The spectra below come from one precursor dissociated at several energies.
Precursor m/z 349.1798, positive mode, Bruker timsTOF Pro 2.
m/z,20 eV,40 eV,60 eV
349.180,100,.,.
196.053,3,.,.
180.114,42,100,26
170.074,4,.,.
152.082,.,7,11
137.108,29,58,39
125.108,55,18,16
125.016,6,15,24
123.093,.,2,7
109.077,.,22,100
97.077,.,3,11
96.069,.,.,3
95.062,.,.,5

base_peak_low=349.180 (C18H26ClN4O+); base_peak_high=109.077 (C6H9N2+)
Which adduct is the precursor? [M+H]+
Product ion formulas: 180.114 C9H14N3O+, 152.082 C7H10N3O+, 137.108 C8H13N2+, 125.108 C7H13N2+, 125.016 C7H6Cl+, 109.077 C6H9N2+, 97.077 C5H9N2+
Formula: C18H25ClN4O
Resolved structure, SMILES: CCN(Cc1ccccc1Cl)C(=O)NCc1c(C)nn(CC)c1C
